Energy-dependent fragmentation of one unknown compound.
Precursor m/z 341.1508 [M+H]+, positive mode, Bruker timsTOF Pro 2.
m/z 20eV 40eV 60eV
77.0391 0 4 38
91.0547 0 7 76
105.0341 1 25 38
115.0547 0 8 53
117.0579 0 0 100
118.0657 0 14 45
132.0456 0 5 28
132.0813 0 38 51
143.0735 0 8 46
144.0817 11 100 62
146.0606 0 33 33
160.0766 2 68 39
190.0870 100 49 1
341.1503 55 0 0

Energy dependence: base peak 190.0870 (C11H12NO2+) at low CE -> 117.0579 (C8H7N+) at high CE.
What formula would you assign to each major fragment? 190.0870 C11H12NO2+; 160.0766 C10H10NO+; 146.0606 C9H8NO+; 144.0817 C10H10N+; 143.0735 C10H9N+; 132.0813 C9H10N+; 132.0456 C8H6NO+; 118.0657 C8H8N+. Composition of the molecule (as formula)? C19H20N2O4. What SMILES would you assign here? O=C(O)c1ccc(CNC(=O)c2ccccc2N2CCOCC2)cc1.
